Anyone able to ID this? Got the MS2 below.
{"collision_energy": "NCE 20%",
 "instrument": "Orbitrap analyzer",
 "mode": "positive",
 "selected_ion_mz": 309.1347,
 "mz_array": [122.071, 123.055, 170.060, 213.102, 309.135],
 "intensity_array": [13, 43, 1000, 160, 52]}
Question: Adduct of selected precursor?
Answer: [M+H]+
Question: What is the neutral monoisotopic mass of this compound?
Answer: 308.1273
Question: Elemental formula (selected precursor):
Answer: C17H17N4O2+
Question: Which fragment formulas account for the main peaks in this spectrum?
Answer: 213.102 C13H13N2O+; 170.060 C11H8NO+; 123.055 C6H7N2O+
Question: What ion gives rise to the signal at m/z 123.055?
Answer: C6H7N2O+
Question: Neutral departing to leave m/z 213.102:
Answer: C4H4N2O
Question: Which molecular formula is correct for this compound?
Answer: C17H16N4O2
Question: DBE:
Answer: 12
Question: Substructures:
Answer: amide; benzene ring
Question: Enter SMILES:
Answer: O=C(NCCn1ncccc1=O)c1ccc(-n2cccc2)cc1
